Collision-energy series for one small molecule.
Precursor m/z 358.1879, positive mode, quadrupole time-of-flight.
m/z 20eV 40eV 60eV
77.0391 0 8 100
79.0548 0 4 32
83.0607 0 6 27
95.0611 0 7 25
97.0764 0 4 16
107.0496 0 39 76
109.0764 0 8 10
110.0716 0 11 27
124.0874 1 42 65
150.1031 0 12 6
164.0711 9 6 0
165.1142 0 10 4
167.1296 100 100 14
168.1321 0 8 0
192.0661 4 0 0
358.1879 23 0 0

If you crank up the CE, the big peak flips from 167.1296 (C8H15N4+) to 77.0391 (C6H5+).
1. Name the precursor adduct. [M+H]+
2. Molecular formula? C18H23N5O3
3. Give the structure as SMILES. Cn1cc(N2CCN(C(=O)CNC(=O)COc3ccccc3)CC2)cn1
